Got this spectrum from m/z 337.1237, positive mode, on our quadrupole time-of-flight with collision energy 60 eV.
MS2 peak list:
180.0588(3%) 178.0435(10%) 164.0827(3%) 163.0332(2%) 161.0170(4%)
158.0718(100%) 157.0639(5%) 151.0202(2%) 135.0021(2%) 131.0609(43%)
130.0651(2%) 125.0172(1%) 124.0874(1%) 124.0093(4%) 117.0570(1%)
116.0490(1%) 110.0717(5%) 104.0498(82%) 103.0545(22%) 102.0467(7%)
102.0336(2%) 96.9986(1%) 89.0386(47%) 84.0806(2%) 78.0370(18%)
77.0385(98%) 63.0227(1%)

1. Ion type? [M+H]+
2. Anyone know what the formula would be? C17H16N6S
3. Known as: 2-ethyl-N-{[3-(1H-1,2,4-triazol-1-yl)phenyl]methyl}thieno[2,3-d]pyrimidin-4-amine
4. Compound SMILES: CCc1nc(NCc2cccc(-n3cncn3)c2)c2ccsc2n1
